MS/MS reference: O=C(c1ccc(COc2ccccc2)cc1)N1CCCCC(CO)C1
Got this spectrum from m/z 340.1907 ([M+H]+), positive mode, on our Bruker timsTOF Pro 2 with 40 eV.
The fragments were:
211.0765 [0.29] | 183.0815 [0.08] | 155.0864 [0.03]
118.0419 [1.00] | 90.0471 [0.19] | 89.0392 [0.04]
